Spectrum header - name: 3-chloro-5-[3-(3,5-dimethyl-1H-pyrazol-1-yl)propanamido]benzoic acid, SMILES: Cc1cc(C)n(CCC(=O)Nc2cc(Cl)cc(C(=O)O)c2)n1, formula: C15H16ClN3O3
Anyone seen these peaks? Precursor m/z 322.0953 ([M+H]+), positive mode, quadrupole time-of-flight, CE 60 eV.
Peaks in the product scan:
**0-5%** 154.0057 170.0006 154.9895 92.0501 179.0135 153.0104 123.9957 126.9946 184.0163 162.0110
**5-30%** 98.9999 93.0576 117.0577 180.0211 126.0109 208.0169 125.0158 109.0759 128.0266
**30-100%** 97.0764
Collision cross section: 180.4
